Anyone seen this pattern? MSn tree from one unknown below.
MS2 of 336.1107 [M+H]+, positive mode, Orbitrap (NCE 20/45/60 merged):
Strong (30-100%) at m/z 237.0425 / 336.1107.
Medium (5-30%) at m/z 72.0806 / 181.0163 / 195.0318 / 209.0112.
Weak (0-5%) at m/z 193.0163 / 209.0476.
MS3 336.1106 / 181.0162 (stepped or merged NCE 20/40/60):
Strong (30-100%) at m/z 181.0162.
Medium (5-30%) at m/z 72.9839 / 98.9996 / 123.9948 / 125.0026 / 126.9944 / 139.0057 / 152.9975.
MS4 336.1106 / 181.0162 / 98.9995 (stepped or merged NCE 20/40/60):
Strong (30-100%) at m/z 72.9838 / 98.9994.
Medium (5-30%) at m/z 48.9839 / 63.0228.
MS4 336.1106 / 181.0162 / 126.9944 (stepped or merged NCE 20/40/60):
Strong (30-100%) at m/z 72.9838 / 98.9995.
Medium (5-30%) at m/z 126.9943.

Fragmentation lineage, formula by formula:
C16H19ClN3O3+, minus C8H13NO2 gives C8H6ClN2O+, minus C2H2N2 gives C6H4ClO+
Proposed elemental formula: C16H18ClN3O3
Translate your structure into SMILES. c12ccc(Cl)cc1nc(N1CCOC(C(=O)N3CCCC3)C1)o2
